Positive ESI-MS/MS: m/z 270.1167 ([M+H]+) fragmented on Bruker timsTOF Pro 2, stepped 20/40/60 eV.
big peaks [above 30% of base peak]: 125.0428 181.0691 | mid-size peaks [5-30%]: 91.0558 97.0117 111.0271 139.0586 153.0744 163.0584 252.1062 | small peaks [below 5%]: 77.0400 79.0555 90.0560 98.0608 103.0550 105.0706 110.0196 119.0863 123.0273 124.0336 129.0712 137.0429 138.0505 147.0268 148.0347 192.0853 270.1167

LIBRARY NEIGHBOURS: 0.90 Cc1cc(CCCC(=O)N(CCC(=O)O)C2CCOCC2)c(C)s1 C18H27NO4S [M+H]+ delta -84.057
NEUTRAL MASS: 269.1086
CANDIDATE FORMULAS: C10H20FNO4S (-1.1 ppm), C11H13F2N5O (+2.3 ppm), C13H19NO3S (+3.2 ppm), C10H18ClF2N3O (-4.5 ppm); 16 CHNOPSFCl formulas within 10 ppm
FORMULA: C13H19NO3S
FRAGMENTS: 181.0691 C10H13OS+; 139.0586 C8H11S+; 125.0428 C7H9S+
SMILES: Cc1cc(CCCC(=O)NCCC(=O)O)c(C)s1
